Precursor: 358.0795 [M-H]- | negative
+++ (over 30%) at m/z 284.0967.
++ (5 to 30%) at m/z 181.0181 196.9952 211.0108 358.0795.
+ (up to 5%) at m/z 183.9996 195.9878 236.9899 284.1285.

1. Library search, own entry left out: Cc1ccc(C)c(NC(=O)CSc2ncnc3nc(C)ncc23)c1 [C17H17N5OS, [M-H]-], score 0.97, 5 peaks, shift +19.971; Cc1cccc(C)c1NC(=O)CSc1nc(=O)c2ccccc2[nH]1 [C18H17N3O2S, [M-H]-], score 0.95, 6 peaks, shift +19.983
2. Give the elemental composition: C16H17N5OS2
3. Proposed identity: 2-{[2-amino-5-cyano-6-(methylsulfanyl)-4-pyrimidinyl]sulfanyl}-N-(2,6-dimethylphenyl)acetamide
4. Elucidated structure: c1(C)cccc(C)c1NC(=O)CSc1nc(N)nc(SC)c1C#N
5. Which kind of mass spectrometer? Orbitrap ID-X
6. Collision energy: NCE 20%
